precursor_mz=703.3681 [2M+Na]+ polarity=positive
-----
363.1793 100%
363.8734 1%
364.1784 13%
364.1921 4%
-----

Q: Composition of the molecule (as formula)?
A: C19H24N4O2
Q: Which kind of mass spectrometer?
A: Bruker timsTOF Pro 2
Q: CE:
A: 20/40/60 eV combined
Q: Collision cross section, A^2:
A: 282.4
